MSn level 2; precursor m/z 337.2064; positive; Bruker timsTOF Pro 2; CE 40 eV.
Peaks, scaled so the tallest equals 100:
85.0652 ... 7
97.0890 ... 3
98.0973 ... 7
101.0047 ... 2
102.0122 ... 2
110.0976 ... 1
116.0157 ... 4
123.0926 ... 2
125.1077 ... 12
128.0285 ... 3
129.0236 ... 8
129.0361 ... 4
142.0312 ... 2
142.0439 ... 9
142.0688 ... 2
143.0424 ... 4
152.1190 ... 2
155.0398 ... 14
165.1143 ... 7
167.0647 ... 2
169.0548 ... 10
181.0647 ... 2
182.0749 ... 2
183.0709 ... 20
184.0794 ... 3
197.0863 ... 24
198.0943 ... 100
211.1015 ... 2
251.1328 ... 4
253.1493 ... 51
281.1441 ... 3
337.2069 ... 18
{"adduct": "[M+H]+", "formula": "C17H28N4OS", "smiles": "C=C(C)CSc1nnc(N2CCC(C)CC2)n1CC1CCCO1", "name": "4-methyl-1-{5-[(2-methylprop-2-en-1-yl)sulfanyl]-4-[(oxolan-2-yl)methyl]-4H-1,2,4-triazol-3-yl}piperidine"}
